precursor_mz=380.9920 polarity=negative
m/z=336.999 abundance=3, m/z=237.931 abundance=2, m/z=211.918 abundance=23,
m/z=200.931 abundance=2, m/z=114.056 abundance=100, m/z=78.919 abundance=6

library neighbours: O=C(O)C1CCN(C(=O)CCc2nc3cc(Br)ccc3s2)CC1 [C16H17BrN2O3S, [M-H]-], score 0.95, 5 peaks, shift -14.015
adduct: [M-H]-
neutral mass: 381.9987
formula: C15H15BrN2O3S
precursor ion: C15H14BrN2O3S-
diagnostic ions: 78.919 = bromide
groups: carboxylic acid, amide, benzene ring, pyrrolidine, thiazole, aryl bromide
name: (2R)-1-[3-(5-bromo-1,3-benzothiazol-2-yl)propanoyl]pyrrolidine-2-carboxylic acid
smiles: O=C(O)C1CCCN1C(=O)CCc1nc2cc(Br)ccc2s1
instrument: Bruker timsTOF Pro 2
collision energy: 40 eV
ccs: 184.4
